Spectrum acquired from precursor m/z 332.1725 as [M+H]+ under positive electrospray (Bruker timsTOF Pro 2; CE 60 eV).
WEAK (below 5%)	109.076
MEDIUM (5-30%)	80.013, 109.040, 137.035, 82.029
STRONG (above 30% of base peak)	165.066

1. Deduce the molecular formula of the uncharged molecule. C16H21N5O3
2. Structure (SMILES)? Cc1c(C(=O)NC2CCCC2Oc2cn[nH]c2)nn2c1OCCC2
